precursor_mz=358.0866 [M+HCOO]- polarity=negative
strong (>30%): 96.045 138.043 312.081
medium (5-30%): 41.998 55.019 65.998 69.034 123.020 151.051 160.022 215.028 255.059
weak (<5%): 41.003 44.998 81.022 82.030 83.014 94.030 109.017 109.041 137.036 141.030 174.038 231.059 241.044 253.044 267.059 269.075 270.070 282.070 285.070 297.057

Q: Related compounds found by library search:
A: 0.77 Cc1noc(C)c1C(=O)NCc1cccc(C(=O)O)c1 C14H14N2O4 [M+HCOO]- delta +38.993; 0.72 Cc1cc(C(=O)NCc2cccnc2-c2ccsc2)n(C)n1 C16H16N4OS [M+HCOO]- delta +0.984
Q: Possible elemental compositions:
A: C8H16F5N3O2S (+0.2 ppm), C16H15N3O2S (-0.3 ppm), C14H17FNO4P (+1.5 ppm), C10H21Cl2N5S (-3.4 ppm), C9H18ClFN5O2P (+4.2 ppm); 26 CHNOPSFCl formulas within 5 ppm
Q: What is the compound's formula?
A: C16H15N3O2S
Q: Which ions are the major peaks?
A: 312.081 C16H14N3O2S-; 215.028 C11H7N2OS-; 138.043 C6H6N2O2-; 123.020 C5H3N2O2-; 96.045 C5H6NO-
Q: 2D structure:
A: Cc1noc(C)c1C(=O)NCc1ccnc(-c2cccs2)c1
Q: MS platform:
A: Orbitrap ID-X, MSn scans merged into one pseudo-MS2
Q: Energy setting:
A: merged NCE 15/20/40/60
